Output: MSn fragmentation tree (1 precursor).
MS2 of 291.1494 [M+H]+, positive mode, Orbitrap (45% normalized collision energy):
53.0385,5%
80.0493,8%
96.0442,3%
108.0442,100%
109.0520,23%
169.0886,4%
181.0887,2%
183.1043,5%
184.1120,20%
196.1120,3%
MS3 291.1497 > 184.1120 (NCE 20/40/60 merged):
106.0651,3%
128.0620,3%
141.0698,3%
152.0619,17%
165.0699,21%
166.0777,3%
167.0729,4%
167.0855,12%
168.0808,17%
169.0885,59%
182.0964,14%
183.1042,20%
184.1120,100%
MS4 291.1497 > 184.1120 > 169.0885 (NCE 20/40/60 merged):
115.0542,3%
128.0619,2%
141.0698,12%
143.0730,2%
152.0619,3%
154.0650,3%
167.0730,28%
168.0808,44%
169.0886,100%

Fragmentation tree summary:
C19H19N2O+ -(C6H5NO)-> C13H14N+ -(CH3)-> C12H11N+
1. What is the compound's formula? C19H18N2O
2. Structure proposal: Cc1ccc(-c2ccccc2)cc1NCc1ccc(=O)[nH]c1
